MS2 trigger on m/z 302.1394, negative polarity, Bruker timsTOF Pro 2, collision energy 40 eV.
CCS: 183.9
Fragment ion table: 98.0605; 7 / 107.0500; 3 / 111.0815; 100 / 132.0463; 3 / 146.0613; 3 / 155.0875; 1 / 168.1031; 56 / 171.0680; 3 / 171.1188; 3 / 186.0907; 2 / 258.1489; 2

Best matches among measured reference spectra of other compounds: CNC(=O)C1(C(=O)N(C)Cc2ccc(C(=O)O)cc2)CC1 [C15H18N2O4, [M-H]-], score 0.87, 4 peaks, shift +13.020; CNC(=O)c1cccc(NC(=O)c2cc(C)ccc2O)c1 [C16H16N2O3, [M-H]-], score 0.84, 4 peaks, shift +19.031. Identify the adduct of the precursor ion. [M-H]-. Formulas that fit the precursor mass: C17H21NO4 (-1.3 ppm), C8H20F3N7S (+4.5 ppm), C10H18F5N5 (-5.1 ppm), C9H22FN3O7 (+8.2 ppm), C10H21ClF3N5 (+9.6 ppm); 24 CHNOPSFCl formulas within 10 ppm. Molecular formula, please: C17H21NO4. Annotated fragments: 168.1031 C9H14NO2-, 146.0613 C9H8NO-, 111.0815 C7H11O-, 98.0605 C5H8NO-. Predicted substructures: carboxylic acid, amide, benzene ring. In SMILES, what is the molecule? C=C(C)C1OCCC1C(=O)N(C)Cc1ccc(C(=O)O)cc1.
